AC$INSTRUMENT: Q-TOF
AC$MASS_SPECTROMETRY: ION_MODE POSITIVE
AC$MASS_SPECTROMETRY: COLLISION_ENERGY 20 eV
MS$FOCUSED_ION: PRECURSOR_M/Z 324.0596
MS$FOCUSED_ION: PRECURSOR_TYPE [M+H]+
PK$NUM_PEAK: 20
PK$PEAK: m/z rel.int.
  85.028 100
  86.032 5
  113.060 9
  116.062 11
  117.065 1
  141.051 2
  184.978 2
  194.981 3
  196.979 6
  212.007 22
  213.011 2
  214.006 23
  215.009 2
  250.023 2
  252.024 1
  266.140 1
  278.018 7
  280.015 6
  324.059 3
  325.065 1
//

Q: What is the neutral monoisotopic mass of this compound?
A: 323.0521
Q: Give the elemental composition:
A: C15H18BrNO2
Q: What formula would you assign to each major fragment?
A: 278.018 C13H13BrNO+; 212.007 C9H11BrN+; 194.981 C9H8Br+; 116.062 C9H8+; 113.060 C6H9O2+; 85.028 C4H5O2+
Q: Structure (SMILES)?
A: CCOC1CC1C(=O)NC1CC1c1ccccc1Br
